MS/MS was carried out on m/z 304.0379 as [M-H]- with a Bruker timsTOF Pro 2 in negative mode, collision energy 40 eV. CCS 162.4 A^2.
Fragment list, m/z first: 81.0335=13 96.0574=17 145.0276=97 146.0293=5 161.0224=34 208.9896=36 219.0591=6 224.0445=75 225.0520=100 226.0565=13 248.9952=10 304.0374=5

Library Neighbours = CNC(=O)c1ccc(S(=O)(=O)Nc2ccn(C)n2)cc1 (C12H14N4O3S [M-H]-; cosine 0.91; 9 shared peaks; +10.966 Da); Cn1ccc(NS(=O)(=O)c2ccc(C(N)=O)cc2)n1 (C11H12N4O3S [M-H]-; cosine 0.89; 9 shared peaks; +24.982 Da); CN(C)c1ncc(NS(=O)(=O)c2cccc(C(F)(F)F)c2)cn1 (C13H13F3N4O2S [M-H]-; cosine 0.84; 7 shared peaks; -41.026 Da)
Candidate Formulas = C14H12NO5P (-0.4 ppm), C11H10F3N3O2S (+1.9 ppm), C16H7N3O4 (+5.0 ppm); 64 CHNOPSFCl formulas within 10 ppm
Formula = C11H10F3N3O2S
Precursor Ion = C11H9F3N3O2S-
Rdbe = 7
Smiles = Cn1ccc(NS(=O)(=O)c2ccc(C(F)(F)F)cc2)n1
